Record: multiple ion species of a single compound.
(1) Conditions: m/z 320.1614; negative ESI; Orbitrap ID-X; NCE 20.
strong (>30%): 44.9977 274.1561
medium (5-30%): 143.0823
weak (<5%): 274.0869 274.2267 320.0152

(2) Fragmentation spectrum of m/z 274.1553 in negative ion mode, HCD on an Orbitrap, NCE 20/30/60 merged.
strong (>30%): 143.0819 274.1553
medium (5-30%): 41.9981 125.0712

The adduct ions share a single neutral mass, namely 275.1632 from 320.1614 as [M+HCOO]-; 275.1626 from 274.1553 as [M-H]-.
Formula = C15H21N3O2
Fragments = from the [M+HCOO]- precursor, 274.1561 C15H20N3O2-; 143.0823 C6H11N2O2-
Smiles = O=C(CC1CNCC1O)NCc1cncc2c1CCC2
